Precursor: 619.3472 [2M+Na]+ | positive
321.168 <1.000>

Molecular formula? C17H22N4O
Major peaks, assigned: 321.168 C17H22N4NaO+
MS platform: Bruker timsTOF Pro 2
Energy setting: 60 eV
CCS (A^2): 247.5
